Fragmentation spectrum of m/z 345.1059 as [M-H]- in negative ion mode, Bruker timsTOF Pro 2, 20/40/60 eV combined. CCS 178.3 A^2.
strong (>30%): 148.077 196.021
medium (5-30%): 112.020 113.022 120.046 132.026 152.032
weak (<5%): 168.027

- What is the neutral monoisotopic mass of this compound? 346.1129
- Give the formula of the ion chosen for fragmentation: C18H15F2N2O3-
- Identify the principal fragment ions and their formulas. 196.021 C9H4F2NO2-, 152.032 C8H4F2N-, 148.077 C9H10NO-, 132.026 C8H3FN-, 113.022 C6H3F2-
- Composition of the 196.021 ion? C9H4F2NO2-
- What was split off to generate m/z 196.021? C9H11NO
- Write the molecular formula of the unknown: C18H16F2N2O3
- Ring/double-bond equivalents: 11
- Anyone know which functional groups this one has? amide, phenol, benzene ring, aryl fluoride
- Tentative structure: O=C(NCC(=O)N1CCCc2cccc(O)c21)c1ccc(F)c(F)c1
- Structure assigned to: 3,4-difluoro-N-[2-(8-hydroxy-1,2,3,4-tetrahydroquinolin-1-yl)-2-oxoethyl]benzamide
